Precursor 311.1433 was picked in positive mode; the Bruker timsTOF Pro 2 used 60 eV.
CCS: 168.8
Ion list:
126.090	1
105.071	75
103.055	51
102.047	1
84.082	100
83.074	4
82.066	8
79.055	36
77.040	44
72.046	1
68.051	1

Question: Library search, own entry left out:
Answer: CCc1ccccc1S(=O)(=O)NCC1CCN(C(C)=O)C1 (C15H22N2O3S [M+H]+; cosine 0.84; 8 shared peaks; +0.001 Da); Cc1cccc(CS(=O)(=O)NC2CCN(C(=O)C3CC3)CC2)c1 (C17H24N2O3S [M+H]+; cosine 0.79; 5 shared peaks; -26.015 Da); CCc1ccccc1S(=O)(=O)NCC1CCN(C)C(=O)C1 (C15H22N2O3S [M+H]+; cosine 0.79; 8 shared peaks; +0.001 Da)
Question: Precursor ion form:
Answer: [M+H]+
Question: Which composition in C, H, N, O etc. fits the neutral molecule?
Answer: C15H22N2O3S
Question: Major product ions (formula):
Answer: 105.071 C8H9+, 103.055 C8H7+, 84.082 C5H10N+
Question: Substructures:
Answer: amide; sulfonamide; benzene ring; piperidine
Question: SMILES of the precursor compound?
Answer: CC(=O)N1CCC(NS(=O)(=O)CCc2ccccc2)CC1
Question: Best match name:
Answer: N-(1-acetylpiperidin-4-yl)-2-phenylethane-1-sulfonamide
